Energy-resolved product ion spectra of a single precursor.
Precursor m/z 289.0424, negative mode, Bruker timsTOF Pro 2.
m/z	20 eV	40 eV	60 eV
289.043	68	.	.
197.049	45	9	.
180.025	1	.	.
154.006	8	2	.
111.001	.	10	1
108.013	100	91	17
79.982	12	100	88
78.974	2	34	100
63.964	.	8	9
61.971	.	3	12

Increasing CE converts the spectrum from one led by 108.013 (C2H6NO2S-) to one led by 78.974 (HNO2S-).
Adduct	[M-H]-
Fragments	197.049 C9H10ClN2O-; 111.001 C6H4Cl-; 108.013 C2H6NO2S-; 79.982 H2NO2S-; 78.974 HNO2S-; 61.971 NOS-
Formula	C11H15ClN2O3S
Smiles	CCS(=O)(=O)NCCNC(=O)c1ccc(Cl)cc1
